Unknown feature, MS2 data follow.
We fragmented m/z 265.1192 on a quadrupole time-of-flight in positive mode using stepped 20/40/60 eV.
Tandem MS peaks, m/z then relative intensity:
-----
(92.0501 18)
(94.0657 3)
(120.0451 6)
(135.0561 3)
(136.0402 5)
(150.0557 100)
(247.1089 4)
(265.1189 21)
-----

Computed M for [M+H]+: 265.1192 - 1.0073 = 264.1119
With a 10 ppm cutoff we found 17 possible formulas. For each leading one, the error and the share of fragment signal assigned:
C13H16N2O4 +3.5 ppm, 100%
C11H13FN6O -5.9 ppm, 22%
C7H17N6O3P +7.4 ppm, 90%
Most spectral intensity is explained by C13H16N2O4; it sits at +3.5 ppm with RDBE 7.
Top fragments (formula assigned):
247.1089 C13H15N2O3+, loss of water (H2O)
150.0557 C8H8NO2+, loss of C5H9NO2
136.0402 C7H6NO2+, loss of C6H11NO2
120.0451 C7H6NO+, loss of C6H11NO3
94.0657 C6H8N+, loss of C7H9NO4
92.0501 C6H6N+, loss of C7H11NO4
The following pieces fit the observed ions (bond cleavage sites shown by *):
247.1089 *C(=O)C1CC(NC(=O)c2ccc(C)nc2OC)C1
150.0557 *C(=O)c1ccc(C)nc1OC
120.0451 *c1ccc(C)nc1OC
94.0657 *c1ccc(C)nc1*
Compound: COc1nc(C)ccc1C(=O)NC1CC(C(=O)O)C1; Formula: C13H16N2O4
